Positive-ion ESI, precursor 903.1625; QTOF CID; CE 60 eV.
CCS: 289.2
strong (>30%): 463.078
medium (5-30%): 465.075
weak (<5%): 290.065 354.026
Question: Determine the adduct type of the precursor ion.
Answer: [2M+Na]+
Question: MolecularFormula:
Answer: C22H20N2O4S2
Question: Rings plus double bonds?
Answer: 14
Question: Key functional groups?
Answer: amide; sulfonamide; benzene ring; morpholine; thiophene
Question: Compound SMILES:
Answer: O=C(Nc1ccc2c(c1)Cc1ccccc1-2)c1sccc1S(=O)(=O)N1CCOCC1
